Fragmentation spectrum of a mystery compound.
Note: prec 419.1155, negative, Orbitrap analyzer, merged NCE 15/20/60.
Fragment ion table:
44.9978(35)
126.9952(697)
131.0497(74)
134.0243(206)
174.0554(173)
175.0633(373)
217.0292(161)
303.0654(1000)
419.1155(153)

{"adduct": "[M-H]-", "formula": "C24H21ClN2O3", "smiles": "CC(C)(Oc1ccc(Cl)cc1)C(=O)Nc1ccc(OCc2ccc(C#N)cc2)cc1", "name": "AMPK activator 4"}
